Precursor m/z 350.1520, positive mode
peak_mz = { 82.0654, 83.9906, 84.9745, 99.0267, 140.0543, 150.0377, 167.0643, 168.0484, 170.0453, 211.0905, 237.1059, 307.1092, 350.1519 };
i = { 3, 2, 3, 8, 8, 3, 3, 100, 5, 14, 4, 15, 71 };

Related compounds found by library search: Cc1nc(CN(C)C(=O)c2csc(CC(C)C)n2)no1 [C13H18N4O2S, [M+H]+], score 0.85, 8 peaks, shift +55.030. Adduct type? [M+H]+. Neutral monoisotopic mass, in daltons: 349.1436. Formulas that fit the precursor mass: C15H25F2N3S2 (-3.1 ppm), C15H22F3N3OS (+3.3 ppm), C12H23N5O5S (+7.8 ppm), C10H25FN3O7P (+9.5 ppm); 63 CHNOPSFCl formulas within 10 ppm. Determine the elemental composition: C15H22F3N3OS. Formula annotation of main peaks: 307.1092 C13H18F3N2OS+; 211.0905 C10H15N2OS+; 168.0484 C8H10NOS+. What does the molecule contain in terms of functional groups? amide; tertiary amine; piperazine; thiazole; trifluoromethyl. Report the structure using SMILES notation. CC(C)Cc1nc(C(=O)N2CCN(C(C)C(F)(F)F)CC2)cs1. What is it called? 1-[2-(2-methylpropyl)-1,3-thiazole-4-carbonyl]-4-(1,1,1-trifluoropropan-2-yl)piperazine. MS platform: Bruker timsTOF Pro 2. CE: stepped 20/40/60 eV. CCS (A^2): 181.9.
